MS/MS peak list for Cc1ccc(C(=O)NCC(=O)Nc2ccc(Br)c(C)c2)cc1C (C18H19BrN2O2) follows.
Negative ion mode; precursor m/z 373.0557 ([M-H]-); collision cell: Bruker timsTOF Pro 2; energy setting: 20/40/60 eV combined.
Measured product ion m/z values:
78.9196|68; 144.0817|19; 160.0763|3; 183.9767|41; 188.0717|67; 373.0559|100
CCS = 191.2
